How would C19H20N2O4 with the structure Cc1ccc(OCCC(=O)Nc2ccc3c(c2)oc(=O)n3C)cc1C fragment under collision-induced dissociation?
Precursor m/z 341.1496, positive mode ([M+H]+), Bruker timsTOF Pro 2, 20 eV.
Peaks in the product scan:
123.0807 (rel. 44) C8H11O+
135.0808 (rel. 187) C9H11O+
163.0506 (rel. 36) C8H7N2O2+
165.0665 (rel. 471) C8H9N2O2+
177.0917 (rel. 1000) C11H13O2+
219.0771 (rel. 143) C11H11N2O3+
341.1488 (rel. 58) C19H21N2O4+
